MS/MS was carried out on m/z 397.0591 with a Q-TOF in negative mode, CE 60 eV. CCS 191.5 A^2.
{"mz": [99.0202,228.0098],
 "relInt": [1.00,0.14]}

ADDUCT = [M-H]-
CANDIDATE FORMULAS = C16H13F3N4O3S (+0.8 ppm), C13H18Cl2F2N6S (+1.3 ppm), C13H12ClF5N6O (-4.4 ppm), C11H14N10O3S2 (-7.0 ppm), C19H10N8OS (-8.7 ppm); 237 CHNOPSFCl formulas within 10 ppm
FORMULA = C16H13F3N4O3S
PRECURSOR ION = C16H12F3N4O3S-
FRAGMENTS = 228.0098 C10H5F3NS-, 99.0202 C3H3N2O2-
SMILES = N1(CCNC(=O)c2csc(-c3cccc(C(F)(F)F)c3)n2)C(=O)CNC1=O
NAME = N-[2-(2,5-dioxoimidazolidin-1-yl)ethyl]-2-[3-(trifluoromethyl)phenyl]-1,3-thiazole-4-carboxamide
